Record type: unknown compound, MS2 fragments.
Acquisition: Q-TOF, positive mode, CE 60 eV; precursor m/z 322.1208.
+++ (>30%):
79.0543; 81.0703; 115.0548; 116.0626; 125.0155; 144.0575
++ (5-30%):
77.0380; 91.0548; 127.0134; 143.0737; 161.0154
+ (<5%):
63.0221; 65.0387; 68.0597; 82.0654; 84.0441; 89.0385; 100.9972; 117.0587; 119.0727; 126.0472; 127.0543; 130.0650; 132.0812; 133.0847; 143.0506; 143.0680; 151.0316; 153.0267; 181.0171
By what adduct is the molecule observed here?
[M+H]+
What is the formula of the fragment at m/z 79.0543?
C6H7+
Anyone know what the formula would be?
C17H20ClNO3
Connectivity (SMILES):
O=C(O)C1CCC(NC(=O)C2CC2c2ccccc2Cl)CC1
